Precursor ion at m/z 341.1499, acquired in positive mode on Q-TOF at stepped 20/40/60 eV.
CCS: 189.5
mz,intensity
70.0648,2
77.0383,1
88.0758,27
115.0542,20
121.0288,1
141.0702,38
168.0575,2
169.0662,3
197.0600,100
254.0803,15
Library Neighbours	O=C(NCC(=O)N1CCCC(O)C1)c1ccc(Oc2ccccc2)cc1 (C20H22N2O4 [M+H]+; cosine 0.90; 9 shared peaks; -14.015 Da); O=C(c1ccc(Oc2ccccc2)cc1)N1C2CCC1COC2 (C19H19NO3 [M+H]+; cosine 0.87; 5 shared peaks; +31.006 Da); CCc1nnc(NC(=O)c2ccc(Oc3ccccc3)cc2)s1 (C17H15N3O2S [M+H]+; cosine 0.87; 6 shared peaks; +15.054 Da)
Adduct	[M+H]+
Formula	C19H20N2O4
Fragments	254.0803 C15H12NO3+; 197.0600 C13H9O2+; 169.0662 C12H9O+; 141.0702 C11H9+; 88.0758 C4H10NO+
Smiles	O=C(NCC(=O)N1CCOCC1)c1ccc(Oc2ccccc2)cc1
